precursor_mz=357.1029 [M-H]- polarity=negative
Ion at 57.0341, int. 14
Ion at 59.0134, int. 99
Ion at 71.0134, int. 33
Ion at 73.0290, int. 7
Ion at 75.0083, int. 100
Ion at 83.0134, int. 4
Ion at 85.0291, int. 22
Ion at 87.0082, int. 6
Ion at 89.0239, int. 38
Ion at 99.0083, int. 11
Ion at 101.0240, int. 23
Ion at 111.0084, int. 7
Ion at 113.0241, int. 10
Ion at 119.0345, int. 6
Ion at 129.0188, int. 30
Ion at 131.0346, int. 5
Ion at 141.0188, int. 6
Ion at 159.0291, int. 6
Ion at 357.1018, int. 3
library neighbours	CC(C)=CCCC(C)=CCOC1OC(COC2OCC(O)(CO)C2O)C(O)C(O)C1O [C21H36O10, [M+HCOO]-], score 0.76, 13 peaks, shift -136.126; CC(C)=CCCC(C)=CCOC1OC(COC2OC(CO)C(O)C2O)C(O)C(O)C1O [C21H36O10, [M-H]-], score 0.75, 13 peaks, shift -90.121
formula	C12H22O12
class	Lipids and lipid-like molecules > Fatty Acyls > Fatty acyl glycosides
name	Lactobionic acid
smiles	O=C(O)C(O)C(O)C(OC1OC(CO)C(O)C(O)C1O)C(O)CO
instrument	Orbitrap ID-X
collision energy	NCE 45%
